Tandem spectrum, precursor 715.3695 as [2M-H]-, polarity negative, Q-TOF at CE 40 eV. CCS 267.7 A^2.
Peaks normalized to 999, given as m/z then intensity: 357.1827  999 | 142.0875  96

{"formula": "C20H26N2O4", "rdbe": "9", "smiles": "CC(=O)N1CCc2ccccc2C1CC(=O)NC1(C(=O)O)CCCCC1", "name": "1-[2-(2-acetyl-1,2,3,4-tetrahydroisoquinolin-1-yl)acetamido]cyclohexane-1-carboxylic acid"}
